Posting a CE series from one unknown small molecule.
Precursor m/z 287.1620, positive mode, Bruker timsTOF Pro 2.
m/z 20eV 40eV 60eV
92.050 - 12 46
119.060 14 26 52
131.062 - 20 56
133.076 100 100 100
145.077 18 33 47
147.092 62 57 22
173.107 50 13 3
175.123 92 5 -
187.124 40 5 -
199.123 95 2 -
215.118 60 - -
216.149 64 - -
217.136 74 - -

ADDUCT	[M+H]+
FRAGMENTS	215.118 C13H15N2O+, 199.123 C13H15N2+, 187.124 C12H15N2+, 175.123 C11H15N2+, 173.107 C11H13N2+, 147.092 C9H11N2+, 145.077 C9H9N2+, 133.076 C8H9N2+
FORMULA	C14H18N6O
SMILES	CC1CCN(C)c2ccccc2N1C(=O)Cn1cnnn1
